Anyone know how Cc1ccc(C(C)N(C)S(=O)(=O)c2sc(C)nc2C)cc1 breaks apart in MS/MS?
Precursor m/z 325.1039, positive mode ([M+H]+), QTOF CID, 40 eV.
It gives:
strong (>30%): 112.022 [C5H6NS+] 113.030 [C5H7NS+] 207.026
medium (5-30%): 70.996 119.086 [C9H11+]
weak (<5%): 91.055 [C7H7+] 128.017 175.984 [C5H6NO2S2+]
Ion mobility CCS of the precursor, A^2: 169.9
